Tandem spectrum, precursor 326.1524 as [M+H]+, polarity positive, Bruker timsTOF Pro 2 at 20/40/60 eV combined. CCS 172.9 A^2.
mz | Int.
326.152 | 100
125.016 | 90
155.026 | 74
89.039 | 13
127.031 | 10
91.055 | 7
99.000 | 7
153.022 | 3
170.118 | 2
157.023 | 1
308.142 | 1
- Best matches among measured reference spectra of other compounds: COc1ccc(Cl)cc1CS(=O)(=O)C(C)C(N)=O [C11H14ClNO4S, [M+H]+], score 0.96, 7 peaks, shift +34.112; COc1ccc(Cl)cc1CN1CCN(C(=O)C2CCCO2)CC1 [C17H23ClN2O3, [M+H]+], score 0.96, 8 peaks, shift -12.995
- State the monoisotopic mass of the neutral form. 325.1445
- Predicted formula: C17H24ClNO3
- Formula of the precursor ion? C17H25ClNO3+
- Which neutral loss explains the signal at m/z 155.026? C9H17NO2
- Identify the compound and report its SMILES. COc1ccc(Cl)cc1CN1CCCC1C1COCCC1O
- What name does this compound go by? 3-{1-[(5-chloro-2-methoxyphenyl)methyl]pyrrolidin-2-yl}oxan-4-ol
